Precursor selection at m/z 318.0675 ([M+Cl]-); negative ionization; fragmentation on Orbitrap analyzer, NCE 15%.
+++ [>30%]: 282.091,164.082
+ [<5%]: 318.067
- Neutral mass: 283.0991
- Candidate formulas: C13H10FN7 (-0.3 ppm), C9H15F2N3O5 (+0.4 ppm), C10H19FNO5P (-1.4 ppm), C12H20ClF2NS (+2.8 ppm), C12H17N3O3S (-3.4 ppm); 13 CHNOPSFCl formulas within 5 ppm
- Provide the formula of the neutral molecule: C12H17N3O3S
- Write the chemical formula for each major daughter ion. 282.091 C12H16N3O3S-, 164.082 C8H10N3O-
- Detected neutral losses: ClH (hydrogen chloride) to 282.091
- Degree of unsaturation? 6
- Groups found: amide, sulfone, pyrazole
- Annotated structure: CC(=O)Nc1cc(C2CC2)nn1C1CCS(=O)(=O)C1
